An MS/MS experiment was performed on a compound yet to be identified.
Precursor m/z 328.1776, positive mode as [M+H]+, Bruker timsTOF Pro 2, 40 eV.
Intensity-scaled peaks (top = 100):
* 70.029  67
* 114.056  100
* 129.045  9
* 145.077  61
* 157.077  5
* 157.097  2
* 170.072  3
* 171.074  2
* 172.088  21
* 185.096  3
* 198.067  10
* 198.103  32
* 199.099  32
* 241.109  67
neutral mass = 327.1695
precursor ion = C17H22N5O2+
fragments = 241.109 C13H13N4O+; 199.099 C11H11N4+; 198.103 C12H12N3+; 198.067 C11H8N3O+; 172.088 C10H10N3+; 145.077 C9H9N2+; 114.056 C5H8NO2+; 70.029 C3H4NO+
neutral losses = C4H9NO (morpholine) to 241.109
formula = C17H21N5O2
rdbe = 10
groups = aniline nitrogen; urea; benzene ring; piperazine; morpholine
smiles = O=C(N1CCOCC1)N1CCN(c2cnc3ccccc3n2)CC1
